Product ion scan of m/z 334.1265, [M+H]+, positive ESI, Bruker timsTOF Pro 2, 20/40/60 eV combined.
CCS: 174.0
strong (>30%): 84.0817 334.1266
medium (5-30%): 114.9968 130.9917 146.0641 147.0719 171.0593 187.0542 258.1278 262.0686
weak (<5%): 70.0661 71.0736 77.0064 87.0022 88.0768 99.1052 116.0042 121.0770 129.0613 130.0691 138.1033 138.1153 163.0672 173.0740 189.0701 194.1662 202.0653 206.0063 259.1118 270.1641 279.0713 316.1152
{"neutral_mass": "333.1181", "formula": "C13H23N3O3S2", "rdbe": "4", "smiles": "CCC(C)n1cnc(S(=O)(=O)N2CCS(=O)C(C)(C)C2)c1"}
